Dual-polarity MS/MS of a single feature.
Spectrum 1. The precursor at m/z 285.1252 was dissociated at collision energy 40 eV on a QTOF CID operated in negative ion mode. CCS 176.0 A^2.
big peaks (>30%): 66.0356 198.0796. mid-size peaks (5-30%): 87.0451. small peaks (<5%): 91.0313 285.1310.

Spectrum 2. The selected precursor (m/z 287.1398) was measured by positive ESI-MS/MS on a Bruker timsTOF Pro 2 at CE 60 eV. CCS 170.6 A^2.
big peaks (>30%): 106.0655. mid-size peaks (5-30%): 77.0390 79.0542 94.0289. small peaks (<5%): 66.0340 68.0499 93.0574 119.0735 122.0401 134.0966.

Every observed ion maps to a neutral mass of 286.1325 from 285.1252 as [M-H]-, 286.1325 from 287.1398 as [M+H]+.
Formula: C16H18N2O3
Fragments: from the [M+H]+ precursor, 106.0655 C7H8N+, 94.0289 C5H4NO+, 79.0542 C6H7+, 77.0390 C6H5+
Smiles: COC(=O)C(C)Cc1ccc(NC(=O)c2ccc[nH]2)cc1
